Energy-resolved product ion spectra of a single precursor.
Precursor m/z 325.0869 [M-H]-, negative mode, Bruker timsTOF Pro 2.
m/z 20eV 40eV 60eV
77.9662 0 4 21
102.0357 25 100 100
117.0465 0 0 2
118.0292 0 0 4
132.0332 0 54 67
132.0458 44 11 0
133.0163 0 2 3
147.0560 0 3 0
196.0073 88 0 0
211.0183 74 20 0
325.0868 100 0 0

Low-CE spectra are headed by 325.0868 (C14H17N2O5S-); high-CE spectra are headed by 102.0357 (C7H4N-).
{"formula": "C14H18N2O5S", "smiles": "O=S(=O)(NC(C(=O)O)C(C)CC)c1ccc(C#N)cc1OC"}
